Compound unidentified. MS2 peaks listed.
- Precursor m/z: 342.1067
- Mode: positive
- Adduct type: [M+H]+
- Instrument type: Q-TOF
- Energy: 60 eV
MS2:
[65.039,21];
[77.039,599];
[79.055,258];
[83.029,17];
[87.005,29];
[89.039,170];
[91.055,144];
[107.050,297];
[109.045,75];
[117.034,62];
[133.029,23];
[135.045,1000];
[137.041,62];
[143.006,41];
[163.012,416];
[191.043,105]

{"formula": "C15H14F3N3O3", "smiles": "CCn1ncc(C(=O)NCc2cccc(C(=O)O)c2)c1C(F)(F)F", "name": "3-({[1-ethyl-5-(trifluoromethyl)-1H-pyrazol-4-yl]formamido}methyl)benzoic acid"}
